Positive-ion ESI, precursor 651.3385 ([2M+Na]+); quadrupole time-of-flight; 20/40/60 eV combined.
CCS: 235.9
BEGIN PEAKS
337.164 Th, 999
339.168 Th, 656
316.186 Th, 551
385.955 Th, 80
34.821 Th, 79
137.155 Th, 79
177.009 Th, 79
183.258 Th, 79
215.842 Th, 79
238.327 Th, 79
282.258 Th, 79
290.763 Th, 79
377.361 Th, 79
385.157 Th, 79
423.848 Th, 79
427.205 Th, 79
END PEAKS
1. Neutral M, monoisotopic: 314.1743
2. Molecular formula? C17H22N4O2
3. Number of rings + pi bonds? 9
4. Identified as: 3-(2-methoxyphenyl)-1-[2-(1H-1,2,4-triazol-3-yl)piperidin-1-yl]propan-1-one
5. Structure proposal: COc1ccccc1CCC(=O)N1CCCCC1c1nc[nH]n1
